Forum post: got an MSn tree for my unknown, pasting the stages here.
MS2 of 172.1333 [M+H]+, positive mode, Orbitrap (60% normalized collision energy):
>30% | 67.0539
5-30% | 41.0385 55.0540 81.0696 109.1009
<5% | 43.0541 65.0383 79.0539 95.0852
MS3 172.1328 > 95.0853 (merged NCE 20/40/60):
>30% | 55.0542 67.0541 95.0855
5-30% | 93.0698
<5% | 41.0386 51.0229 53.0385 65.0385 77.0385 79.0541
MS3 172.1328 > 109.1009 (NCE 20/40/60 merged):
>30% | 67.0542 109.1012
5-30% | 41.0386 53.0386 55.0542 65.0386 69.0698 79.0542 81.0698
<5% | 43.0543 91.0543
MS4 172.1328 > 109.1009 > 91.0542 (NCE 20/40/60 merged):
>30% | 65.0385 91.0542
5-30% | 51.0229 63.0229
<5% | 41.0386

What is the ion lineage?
C9H18NO2+ -(C2H7NO2)-> C7H11+
C9H18NO2+ -(CH5NO2)-> C8H13+ -(CH6)-> C7H7+
formula: C9H17NO2
smiles: C1(C(N)C(=O)O)CCCC(C)C1
